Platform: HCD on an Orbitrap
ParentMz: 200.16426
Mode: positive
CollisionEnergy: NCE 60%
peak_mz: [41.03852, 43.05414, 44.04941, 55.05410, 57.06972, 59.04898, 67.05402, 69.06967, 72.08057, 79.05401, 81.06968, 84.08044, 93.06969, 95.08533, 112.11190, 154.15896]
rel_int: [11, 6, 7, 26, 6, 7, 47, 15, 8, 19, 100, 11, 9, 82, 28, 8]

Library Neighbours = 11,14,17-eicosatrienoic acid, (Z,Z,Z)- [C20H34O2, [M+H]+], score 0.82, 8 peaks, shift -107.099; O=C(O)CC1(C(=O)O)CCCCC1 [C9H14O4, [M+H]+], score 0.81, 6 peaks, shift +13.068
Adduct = [M+H]+
Formula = C11H21NO2
Fragments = 112.11190 C7H14N+; 95.08533 C7H11+; 81.06968 C6H9+; 67.05402 C5H7+; 55.05410 C4H7+
Smiles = CC1CCC(C(C)C)C(N)(C(=O)O)C1
